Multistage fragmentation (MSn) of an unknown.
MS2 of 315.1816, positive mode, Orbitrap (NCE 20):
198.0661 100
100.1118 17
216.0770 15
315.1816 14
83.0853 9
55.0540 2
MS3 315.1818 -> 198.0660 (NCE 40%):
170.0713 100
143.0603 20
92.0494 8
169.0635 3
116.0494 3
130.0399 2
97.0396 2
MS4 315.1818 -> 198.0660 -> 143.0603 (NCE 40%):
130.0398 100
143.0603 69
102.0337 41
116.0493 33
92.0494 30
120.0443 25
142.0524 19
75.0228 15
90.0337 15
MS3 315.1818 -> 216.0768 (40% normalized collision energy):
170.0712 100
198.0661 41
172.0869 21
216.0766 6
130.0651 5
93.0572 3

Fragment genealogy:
C17H23N4O2+ -(C6H15NO)-> C11H8N3O+ -(C2HNO)-> C9H7N2+
Adduct	[M+H]+
Formula	C17H22N4O2
Smiles	CCC(C)C(CO)NC(=O)c1cccc(Nc2ncccn2)c1
